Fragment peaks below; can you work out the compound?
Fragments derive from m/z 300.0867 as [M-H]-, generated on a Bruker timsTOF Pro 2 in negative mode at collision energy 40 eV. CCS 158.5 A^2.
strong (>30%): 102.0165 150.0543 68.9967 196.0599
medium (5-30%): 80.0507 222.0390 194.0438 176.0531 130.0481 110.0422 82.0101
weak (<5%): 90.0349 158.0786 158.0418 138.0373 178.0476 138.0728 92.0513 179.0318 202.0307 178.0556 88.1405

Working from [M-H]-: M = 300.0867 + 1.0073 = 301.0940 Da.
Considering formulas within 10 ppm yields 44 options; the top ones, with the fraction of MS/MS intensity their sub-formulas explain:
C11H15F4NO4 +0.8 ppm, 97%
C9H12FN7O4 +1.6 ppm, 100%
C9H15N7O3S -5.8 ppm, 100%
While C11H15F4NO4 and C9H12FN7O4 explain an equal share of the peaks, the assignment goes to C11H15F4NO4 (+0.8 ppm, RDBE 3).
Explained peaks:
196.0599 C7H9F3NO2-, loss of C4H5FO2
194.0438 C7H7F3NO2-, loss of C4H7FO2
176.0531 C7H8F2NO2-, loss of C4H6F2O2
150.0543 C6H7F3N-, loss of C5H7FO4
102.0165 C4H2F2N-, loss of C7H12F2O4
90.0349 C6H4N-, loss of C5H10F4O4
82.0101 C4HFN-, loss of C7H13F3O4
80.0507 C5H6N-, loss of C6H8F4O4
68.9967 CF3-, loss of C10H14FNO4
These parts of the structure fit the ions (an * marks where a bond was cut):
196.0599 *N1CCC(C(F)(F)F)CC1C(=O)O
194.0438 *N1CCC(C(F)(F)F)CC1C(=O)O
150.0543 *C1CC(C(F)(F)F)CCN1*
68.9967 *C(F)(F)F
Confirmed: O=C(O)C1CC(C(F)(F)F)CCN1C(=O)OCCCF (C11H15F4NO4).
